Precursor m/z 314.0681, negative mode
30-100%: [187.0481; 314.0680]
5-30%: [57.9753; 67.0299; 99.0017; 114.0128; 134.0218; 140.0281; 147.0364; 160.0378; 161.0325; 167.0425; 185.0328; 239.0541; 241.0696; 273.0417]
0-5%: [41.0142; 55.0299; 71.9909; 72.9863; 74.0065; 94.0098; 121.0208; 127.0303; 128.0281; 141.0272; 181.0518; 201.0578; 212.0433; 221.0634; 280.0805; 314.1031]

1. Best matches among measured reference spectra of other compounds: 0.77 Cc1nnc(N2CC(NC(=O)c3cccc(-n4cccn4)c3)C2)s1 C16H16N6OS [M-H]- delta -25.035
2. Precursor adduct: [M-H]-
3. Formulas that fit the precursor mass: C17H9N5O2 (-0.8 ppm), C16H13NO6 (+3.5 ppm), C12H12F3N5S (-3.7 ppm); 29 CHNOPSFCl formulas within 5 ppm
4. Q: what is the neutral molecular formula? C12H12F3N5S
5. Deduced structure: Cc1nnc(N2CC(Nc3ccc(C(F)(F)F)cn3)C2)s1
6. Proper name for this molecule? N-[1-(5-Methyl-1,3,4-thiadiazol-2-yl)azetidin-3-yl]-5-(trifluoromethyl)pyridin-2-amine
7. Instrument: Orbitrap ID-X
8. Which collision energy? stepped or merged NCE 20/30/45/60
